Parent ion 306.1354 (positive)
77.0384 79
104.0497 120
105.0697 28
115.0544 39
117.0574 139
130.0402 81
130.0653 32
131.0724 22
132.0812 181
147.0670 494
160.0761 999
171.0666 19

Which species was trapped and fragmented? [M+H]+. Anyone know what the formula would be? C17H15N5O. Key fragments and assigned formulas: 160.0761 C10H10NO+; 147.0670 C7H7N4+; 132.0812 C9H10N+. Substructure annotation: lactam; benzene ring; pyridine. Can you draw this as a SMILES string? c1cc(NC2CC(=O)N(c3ccccc3)C2)nc2nccnc12. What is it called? 1-phenyl-4-({pyrido[2,3-b]pyrazin-6-yl}amino)pyrrolidin-2-one. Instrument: Bruker timsTOF Pro 2. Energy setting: 20/40/60 eV combined. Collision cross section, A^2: 166.7.
